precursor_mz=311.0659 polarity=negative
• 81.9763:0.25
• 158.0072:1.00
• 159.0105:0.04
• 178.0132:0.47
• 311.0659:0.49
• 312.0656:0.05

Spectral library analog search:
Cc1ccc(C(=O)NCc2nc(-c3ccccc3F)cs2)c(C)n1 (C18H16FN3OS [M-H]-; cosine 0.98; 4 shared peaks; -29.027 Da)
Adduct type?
[M-H]-
Formula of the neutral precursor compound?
C17H13FN2OS
Functional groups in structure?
amide; benzene ring; thiazole; aryl fluoride
Canonical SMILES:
c1ccccc1C(=O)NCc1nc(-c2ccccc2F)cs1
Instrument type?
Bruker timsTOF Pro 2
Which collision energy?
stepped 20/40/60 eV
Collision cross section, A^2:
176.4
